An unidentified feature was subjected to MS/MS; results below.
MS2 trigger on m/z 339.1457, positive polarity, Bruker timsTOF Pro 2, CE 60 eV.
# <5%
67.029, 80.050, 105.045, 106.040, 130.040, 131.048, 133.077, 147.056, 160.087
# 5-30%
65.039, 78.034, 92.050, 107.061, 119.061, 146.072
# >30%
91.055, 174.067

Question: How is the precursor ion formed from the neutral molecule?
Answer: [M+H]+
Question: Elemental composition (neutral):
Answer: C18H18N4O3
Question: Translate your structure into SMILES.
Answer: Cc1cc(C)n2ncc(C(=O)NCC(=O)OCc3ccccc3)c2n1
